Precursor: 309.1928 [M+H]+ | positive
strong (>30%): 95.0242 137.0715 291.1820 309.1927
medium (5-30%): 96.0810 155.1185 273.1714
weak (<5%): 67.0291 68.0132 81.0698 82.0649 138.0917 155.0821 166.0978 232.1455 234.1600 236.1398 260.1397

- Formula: C15H24N4O3
- Which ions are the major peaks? 291.1820 C15H23N4O2+; 137.0715 C7H9N2O+; 95.0242 C4H3N2O+
- What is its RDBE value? 6
- SMILES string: CNC(=O)CC1(O)CCCN(C(=O)c2cn(C(C)C)cn2)C1
- MS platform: Bruker timsTOF Pro 2
- Energy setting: stepped 20/40/60 eV
- CCS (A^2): 172.7
